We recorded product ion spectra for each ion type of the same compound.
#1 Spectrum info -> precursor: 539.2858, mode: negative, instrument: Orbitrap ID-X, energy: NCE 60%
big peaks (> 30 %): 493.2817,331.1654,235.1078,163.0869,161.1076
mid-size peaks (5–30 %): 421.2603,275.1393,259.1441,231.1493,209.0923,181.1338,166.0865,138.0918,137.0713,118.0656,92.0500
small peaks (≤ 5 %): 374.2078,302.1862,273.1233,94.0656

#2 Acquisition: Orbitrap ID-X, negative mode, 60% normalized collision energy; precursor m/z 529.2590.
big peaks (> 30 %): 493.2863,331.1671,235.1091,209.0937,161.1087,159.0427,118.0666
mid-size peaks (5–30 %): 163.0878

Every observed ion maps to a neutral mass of 494.2876 from 539.2858 as [M+HCOO]-, 494.2896 from 529.2590 as [M+Cl]-.
FORMULA	C28H38N4O4
FRAGMENTS	from the [M+HCOO]- precursor, 493.2817 C28H37N4O4-, 331.1654 C18H23N2O4-, 235.1078 C12H15N2O3-, 163.0869 C9H11N2O-, 161.1076 C10H13N2-
SMILES	CCOC(=O)c1c(C)[nH]c(C(=O)N2CCC(C(C)C(=O)N3CCN(c4ccccc4)CC3)CC2)c1C
